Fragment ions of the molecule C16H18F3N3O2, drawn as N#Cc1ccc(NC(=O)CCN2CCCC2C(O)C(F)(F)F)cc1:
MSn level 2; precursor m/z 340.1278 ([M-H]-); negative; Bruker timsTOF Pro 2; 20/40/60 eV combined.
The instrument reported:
68.996(4) 98.061(3) 117.046(100) 171.056(57) 270.126(13) 340.128(22)
Ion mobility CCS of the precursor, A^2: 173.7
